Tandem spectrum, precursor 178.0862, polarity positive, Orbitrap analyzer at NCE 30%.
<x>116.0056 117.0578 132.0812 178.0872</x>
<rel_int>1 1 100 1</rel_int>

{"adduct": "[M+H]+", "formula": "C10H11NO2", "precursor_ion": "C10H12NO2+", "fragments": "132.0812 C9H10N+", "smiles": "O=C(O)C1CCNc2ccccc21"}
